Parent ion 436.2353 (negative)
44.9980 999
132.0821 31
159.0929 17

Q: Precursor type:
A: [M+HCOO]-
Q: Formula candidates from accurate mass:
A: C23H29N5O (-0.3 ppm), C15H31ClFN9 (-1.0 ppm), C20H30FN5O2 (-3.2 ppm), C11H32F2N9O2P (-3.5 ppm), C12H31F2N7O5 (+4.1 ppm); 17 CHNOPSFCl formulas within 5 ppm
Q: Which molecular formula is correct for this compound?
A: C23H29N5O
Q: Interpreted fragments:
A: 132.0821 C9H10N-
Q: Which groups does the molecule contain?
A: nitrile, urea, benzene ring, pyrazole
Q: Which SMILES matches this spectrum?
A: C(=O)(Nc1ccc(C(C)(C)C#N)cc1)NC1CCCc2cn(C3CCCC3)nc21
Q: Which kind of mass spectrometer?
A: Orbitrap ID-X
Q: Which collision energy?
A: NCE 60
